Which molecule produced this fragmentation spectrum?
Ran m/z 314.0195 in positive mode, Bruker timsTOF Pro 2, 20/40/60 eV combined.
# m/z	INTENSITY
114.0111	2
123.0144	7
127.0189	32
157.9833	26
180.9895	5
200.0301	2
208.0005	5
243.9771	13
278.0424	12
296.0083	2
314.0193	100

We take [M+H]+, so the intact neutral weighs 314.0195 - 1.0073 = 313.0122 Da.
Candidates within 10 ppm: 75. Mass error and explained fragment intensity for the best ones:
C9H13ClFN3O2S2 +0.2 ppm, 100%
C14H7ClF3NO2 +1.5 ppm, 100%
C8H9ClFN3O7 +2.9 ppm, 100%
C12H12ClN3OS2 +3.8 ppm, 100%
While C12H12ClN3OS2 and C14H7ClF3NO2 explain an equal share of the peaks, the assignment goes to C12H12ClN3OS2 (+3.8 ppm, RDBE 8).
Explained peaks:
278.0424 C12H12N3OS2+, loss of hydrogen chloride (ClH)
243.9771 C8H7ClN3S2+, loss of C4H6O
208.0005 C8H6N3S2+, loss of C4H7ClO
157.9833 C6H5ClNS+, loss of C6H8N2OS
123.0144 C6H5NS+, loss of C6H8ClN2OS
Result: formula C12H12ClN3OS2, SMILES CC(C)C(=O)Nc1ccc(Sc2nncs2)c(Cl)c1
Isomeric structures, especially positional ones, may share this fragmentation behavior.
